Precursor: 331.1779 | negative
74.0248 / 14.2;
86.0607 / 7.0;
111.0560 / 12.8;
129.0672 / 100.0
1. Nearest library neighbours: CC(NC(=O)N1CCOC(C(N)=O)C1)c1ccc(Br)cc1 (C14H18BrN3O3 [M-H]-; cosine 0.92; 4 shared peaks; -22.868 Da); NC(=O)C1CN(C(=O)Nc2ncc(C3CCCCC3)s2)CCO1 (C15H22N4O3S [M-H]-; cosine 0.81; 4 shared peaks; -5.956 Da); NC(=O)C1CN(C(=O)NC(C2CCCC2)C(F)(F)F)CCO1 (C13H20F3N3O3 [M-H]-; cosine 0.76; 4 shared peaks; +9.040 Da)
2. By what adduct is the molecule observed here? [M-H]-
3. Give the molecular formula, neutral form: C17H24N4O3
4. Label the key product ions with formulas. 129.0672 C5H9N2O2-, 111.0560 C5H7N2O-, 86.0607 C4H8NO-, 74.0248 C2H4NO2-
5. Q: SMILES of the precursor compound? NC(=O)C1CN(C(=O)NC2CCCN(c3ccccc3)C2)CCO1
6. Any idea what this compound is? N4-(1-phenylpiperidin-3-yl)morpholine-2,4-dicarboxamide
7. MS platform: Bruker timsTOF Pro 2
8. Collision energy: 40 eV
9. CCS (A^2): 184.1
